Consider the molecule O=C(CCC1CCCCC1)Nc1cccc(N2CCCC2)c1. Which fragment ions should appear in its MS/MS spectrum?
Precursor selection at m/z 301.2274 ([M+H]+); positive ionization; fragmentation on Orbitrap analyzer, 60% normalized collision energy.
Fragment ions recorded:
55.0542:6 69.0697:5 79.0541:5 93.0572:5 93.0697:8 95.0854:5 109.0759:11 121.0759:100 123.0916:19 134.0838:5 135.0916:6 161.1072:5 163.1229:75 259.1804:45 301.2273:31
